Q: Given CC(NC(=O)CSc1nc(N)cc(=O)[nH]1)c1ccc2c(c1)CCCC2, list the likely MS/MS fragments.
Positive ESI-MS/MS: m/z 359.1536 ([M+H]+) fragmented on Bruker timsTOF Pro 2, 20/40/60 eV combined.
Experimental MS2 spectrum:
- Large (30-100%): 117.0702 159.1175 184.0182
- Medium (5-30%): 91.0544 115.0544 126.9964 131.0857 156.0231
